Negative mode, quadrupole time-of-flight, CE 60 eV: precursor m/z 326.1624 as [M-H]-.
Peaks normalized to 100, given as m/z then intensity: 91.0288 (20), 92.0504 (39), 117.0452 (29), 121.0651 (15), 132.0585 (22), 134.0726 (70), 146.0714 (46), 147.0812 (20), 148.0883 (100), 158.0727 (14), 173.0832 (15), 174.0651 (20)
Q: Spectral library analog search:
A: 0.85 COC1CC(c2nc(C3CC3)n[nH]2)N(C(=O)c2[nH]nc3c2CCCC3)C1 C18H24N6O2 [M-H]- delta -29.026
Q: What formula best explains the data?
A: C17H21N5O2
Q: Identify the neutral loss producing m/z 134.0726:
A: C10H12N2O2
Q: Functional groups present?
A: amide, methoxy, pyridine, pyrrolidine
Q: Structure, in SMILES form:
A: COC1CC(c2nc(C3CC3)n[nH]2)N(C(=O)c2ccc(C)nc2)C1
